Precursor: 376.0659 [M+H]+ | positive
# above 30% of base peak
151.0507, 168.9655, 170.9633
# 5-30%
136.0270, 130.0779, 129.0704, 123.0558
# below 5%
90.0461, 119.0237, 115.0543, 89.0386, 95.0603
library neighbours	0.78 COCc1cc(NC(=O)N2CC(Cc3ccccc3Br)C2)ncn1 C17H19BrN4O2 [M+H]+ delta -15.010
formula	C17H18BrN3O2
fragments	168.9655 C7H6Br+; 151.0507 C7H7N2O2+; 136.0270 C6H4N2O2+; 130.0779 C10H10+; 129.0704 C10H9+; 123.0558 C6H7N2O+
smiles	COc1ncccc1NC(=O)N1CC(Cc2ccccc2Br)C1
instrument	Bruker timsTOF Pro 2
collision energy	40 eV
ccs	179.5
